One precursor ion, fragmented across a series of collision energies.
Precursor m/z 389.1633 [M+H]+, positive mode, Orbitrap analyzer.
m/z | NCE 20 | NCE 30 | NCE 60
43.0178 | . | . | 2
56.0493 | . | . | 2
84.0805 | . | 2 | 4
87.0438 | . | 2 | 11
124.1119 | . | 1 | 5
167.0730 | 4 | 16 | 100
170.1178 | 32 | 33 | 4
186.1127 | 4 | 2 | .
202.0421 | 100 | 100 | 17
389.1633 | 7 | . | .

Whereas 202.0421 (C12H9ClN+) is the most intense fragment under gentle conditions, 167.0730 (C12H9N+) prevails under harsh ones.
Q: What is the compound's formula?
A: C21H25ClN2O3
Q: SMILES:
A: O=C(O)CCCN1CCC(OC(c2ccc(Cl)cc2)c2ccccn2)CC1
Q: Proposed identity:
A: Bepotastine
